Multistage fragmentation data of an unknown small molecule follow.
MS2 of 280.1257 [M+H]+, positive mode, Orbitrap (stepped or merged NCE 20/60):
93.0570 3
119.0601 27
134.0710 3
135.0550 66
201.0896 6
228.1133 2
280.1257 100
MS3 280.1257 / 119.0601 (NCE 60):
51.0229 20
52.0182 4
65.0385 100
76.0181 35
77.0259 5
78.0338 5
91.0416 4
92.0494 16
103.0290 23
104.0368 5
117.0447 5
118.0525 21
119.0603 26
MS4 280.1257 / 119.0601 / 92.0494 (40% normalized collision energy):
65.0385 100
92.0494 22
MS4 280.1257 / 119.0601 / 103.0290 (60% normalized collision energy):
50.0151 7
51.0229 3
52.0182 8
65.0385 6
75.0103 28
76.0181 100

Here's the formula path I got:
C14H16F2N3O+, minus C7H9F2NO gives C7H7N2+, minus CHN gives C6H6N+
C14H16F2N3O+, minus C7H9F2NO gives C7H7N2+, minus CH4 gives C6H3N2+
FORMULA	C14H15F2N3O
SMILES	c1ncc(-c2noc(C3(C(F)F)CCCC3)n2)cc1C
